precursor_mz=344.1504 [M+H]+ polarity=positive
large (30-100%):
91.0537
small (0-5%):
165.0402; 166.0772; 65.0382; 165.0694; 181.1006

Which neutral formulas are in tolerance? C12H18F5N5O (-0.1 ppm), C20H17N5O (-0.5 ppm), C9H20ClF2N9O (-4.7 ppm); 25 CHNOPSFCl formulas within 5 ppm. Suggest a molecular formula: C20H17N5O. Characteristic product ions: 91.0537 = benzyl/tropylium. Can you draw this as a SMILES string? O=C(c1nc2ncccn2n1)N(Cc1ccccc1)Cc1ccccc1. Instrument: Orbitrap ID-X. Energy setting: NCE 60.
